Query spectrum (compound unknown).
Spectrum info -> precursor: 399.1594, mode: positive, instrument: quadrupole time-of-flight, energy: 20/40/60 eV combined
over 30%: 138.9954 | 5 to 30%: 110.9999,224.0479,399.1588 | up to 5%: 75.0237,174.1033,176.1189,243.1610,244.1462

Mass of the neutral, [M+H]+ basis: 399.1594 - 1.0073 = 398.1521 Da
Formula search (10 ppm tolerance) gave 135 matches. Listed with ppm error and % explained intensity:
C19H22N6O2S -0.9 ppm, 100%
C13H21F3N6O5 -1.1 ppm, 100%
C21H23ClN4O2 +2.9 ppm, 100%
Fragment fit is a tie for C21H23ClN4O2 and C19H22N6O2S. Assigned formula C21H23ClN4O2 (+2.9 ppm, RDBE 12).
Explained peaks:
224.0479 C11H11ClNO2+, loss of C10H13N3
138.9954 C7H4ClO+, loss of C14H20N4O
110.9999 C6H4Cl+, loss of C15H20N4O2
Candidate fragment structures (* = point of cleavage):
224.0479 *C(=O)CCCNC(=O)c1ccc(Cl)cc1
138.9954 *C(=O)c1ccc(Cl)cc1
110.9999 *c1ccc(Cl)cc1
Annotated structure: 4-[(4-chlorophenyl)formamido]-N-[2-cyano-4-(dimethylamino)-5-methylphenyl]butanamide (C21H23ClN4O2), Cc1cc(NC(=O)CCCNC(=O)c2ccc(Cl)cc2)c(C#N)cc1N(C)C
